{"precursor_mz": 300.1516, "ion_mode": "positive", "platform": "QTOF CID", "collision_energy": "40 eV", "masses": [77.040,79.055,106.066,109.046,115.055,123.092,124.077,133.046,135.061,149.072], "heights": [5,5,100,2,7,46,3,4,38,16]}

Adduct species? [M+H]+
Which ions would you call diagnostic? 109.046 = fluorobenzyl
Which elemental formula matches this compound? C17H18FN3O
Rings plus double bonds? 10
Give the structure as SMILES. Cc1ccnc(CNC(=O)NC2CCc3ccc(F)cc32)c1
